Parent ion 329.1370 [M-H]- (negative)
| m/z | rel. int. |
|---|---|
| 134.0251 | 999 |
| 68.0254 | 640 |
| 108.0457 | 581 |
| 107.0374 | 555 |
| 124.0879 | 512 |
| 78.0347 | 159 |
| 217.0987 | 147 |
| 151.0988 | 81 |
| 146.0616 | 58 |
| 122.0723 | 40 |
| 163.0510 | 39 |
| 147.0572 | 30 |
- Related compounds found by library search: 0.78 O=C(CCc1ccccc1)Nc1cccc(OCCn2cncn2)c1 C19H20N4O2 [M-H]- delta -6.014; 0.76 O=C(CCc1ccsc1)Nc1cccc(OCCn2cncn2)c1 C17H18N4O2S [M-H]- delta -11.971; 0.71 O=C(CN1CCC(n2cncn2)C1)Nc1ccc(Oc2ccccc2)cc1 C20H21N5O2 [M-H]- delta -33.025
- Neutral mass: 330.1440
- Formulas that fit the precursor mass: C15H18N6O3 (+0.7 ppm), C13H27ClO7 (-0.8 ppm), C15H26N2O2S2 (+2.1 ppm), C12H22ClF3N4O (+2.6 ppm), C17H27ClO2S (+6.8 ppm); 52 CHNOPSFCl formulas within 10 ppm
- Provide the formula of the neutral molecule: C15H18N6O3
- Molecular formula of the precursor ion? C15H17N6O3-
- Give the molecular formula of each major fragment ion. 217.0987 C12H13N2O2-; 151.0988 C7H11N4-; 134.0251 C7H4NO2-; 124.0879 C6H10N3-; 108.0457 C6H6NO-; 107.0374 C4H3N4-; 78.0347 C5H4N-; 68.0254 C2H2N3-
- Translate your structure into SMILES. NC(=O)c1ncn(C2CCCN(C(=O)Cc3cncc(O)c3)C2)n1
- MS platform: Bruker timsTOF Pro 2
- Collision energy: 60 eV
- Collision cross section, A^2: 169.4
